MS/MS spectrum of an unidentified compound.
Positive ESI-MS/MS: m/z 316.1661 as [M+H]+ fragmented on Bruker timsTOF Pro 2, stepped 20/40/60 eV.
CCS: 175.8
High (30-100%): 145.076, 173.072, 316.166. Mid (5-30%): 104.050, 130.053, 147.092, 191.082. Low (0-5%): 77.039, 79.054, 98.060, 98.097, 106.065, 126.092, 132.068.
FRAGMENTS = 191.082 C10H11N2O2+; 173.072 C10H9N2O+; 147.092 C9H11N2+; 145.076 C9H9N2+; 132.068 C8H8N2+; 130.053 C8H6N2+; 126.092 C7H12NO+; 104.050 C7H6N+
FORMULA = C17H21N3O3
RDBE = 9
GROUPS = ester, lactam, benzene ring, imidazole
SMILES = CCN1CC(COC(=O)c2ccc3c(c2)nc(C)n3C)CC1=O
